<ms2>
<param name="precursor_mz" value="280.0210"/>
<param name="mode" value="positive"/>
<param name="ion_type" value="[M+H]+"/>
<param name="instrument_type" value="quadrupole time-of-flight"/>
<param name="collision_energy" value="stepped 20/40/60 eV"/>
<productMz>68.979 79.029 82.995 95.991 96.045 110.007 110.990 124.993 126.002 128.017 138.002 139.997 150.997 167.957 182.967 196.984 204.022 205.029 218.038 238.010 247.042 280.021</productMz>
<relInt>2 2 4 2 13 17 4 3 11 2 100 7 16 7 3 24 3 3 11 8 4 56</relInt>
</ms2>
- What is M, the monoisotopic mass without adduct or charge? 279.0136
- Identify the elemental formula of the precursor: C11H10N3O2S2+
- Molecular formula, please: C11H9N3O2S2
- Structure, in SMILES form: Cc1cc(CSc2nc3sccc3c(=O)[nH]2)no1
- Any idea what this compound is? 2-{[(5-methyl-1,2-oxazol-3-yl)methyl]sulfanyl}-3H,4H-thieno[2,3-d]pyrimidin-4-one
